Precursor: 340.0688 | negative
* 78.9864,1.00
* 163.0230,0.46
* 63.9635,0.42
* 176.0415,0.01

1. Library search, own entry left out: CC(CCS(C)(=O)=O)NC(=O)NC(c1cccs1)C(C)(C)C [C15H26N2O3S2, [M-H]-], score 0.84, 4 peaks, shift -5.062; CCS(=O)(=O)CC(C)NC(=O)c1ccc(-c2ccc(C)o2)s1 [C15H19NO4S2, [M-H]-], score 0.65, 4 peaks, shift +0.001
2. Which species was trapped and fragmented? [M-H]-
3. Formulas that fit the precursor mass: C15H19NO4S2 (+1.5 ppm), C8H8F5N9O (-3.3 ppm), C10H17FN3O7P (-8.0 ppm), C15H12ClN7O (-9.1 ppm), C8H11ClF3N9O (+9.8 ppm); 90 CHNOPSFCl formulas within 10 ppm
4. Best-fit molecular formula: C15H19NO4S2
5. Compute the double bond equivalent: 7
6. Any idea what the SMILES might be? Cc1ccc(-c2ccc(C(=O)NCC(C)(C)S(C)(=O)=O)s2)o1
7. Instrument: Bruker timsTOF Pro 2
8. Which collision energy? 40 eV
9. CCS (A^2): 185.5
